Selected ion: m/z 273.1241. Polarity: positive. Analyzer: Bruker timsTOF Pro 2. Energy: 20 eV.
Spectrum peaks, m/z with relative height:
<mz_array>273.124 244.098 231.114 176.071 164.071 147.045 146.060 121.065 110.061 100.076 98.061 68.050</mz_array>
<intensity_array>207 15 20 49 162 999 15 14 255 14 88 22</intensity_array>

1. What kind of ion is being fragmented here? [M+H]+
2. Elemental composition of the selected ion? C15H17N2O3+
3. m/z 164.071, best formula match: C9H10NO2+
4. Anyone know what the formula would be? C15H16N2O3
5. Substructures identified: amide, benzene ring
6. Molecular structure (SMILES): Cc1noc(C)c1CNC(=O)c1ccc2c(c1)CCO2
